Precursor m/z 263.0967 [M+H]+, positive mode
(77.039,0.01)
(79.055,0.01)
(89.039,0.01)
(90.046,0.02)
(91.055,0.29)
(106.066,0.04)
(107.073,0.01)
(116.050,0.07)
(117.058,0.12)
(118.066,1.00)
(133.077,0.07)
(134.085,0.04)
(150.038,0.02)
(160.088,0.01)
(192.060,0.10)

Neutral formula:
C12H14N4OS
Best-matching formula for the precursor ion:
C12H15N4OS+
Major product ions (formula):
192.060 C9H10N3S+, 91.055 C7H7+
Note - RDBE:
8
In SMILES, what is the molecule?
Cc1ccc(-c2nnc(SCCC(N)=O)[nH]2)cc1
Structure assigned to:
3-{[5-(4-methylphenyl)-4H-1,2,4-triazol-3-yl]sulfanyl}propanamide
Which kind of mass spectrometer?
Bruker timsTOF Pro 2
Energy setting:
60 eV
Collision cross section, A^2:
159.5
